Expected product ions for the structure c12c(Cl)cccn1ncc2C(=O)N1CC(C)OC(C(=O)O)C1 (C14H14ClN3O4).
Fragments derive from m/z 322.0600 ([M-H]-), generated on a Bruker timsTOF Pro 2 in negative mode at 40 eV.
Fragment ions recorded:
Low [below 5%]: 157.028,234.042 [C11H9ClN3O-]. Mid [5-30%]: 176.003 [C8H3ClN3-],115.030 [C7H3N2-],190.018 [C9H5ClN3-],144.067 [C6H10NO3-]. High [above 30% of base peak]: 151.007 [C7H4ClN2-].
CCS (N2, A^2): 178.3
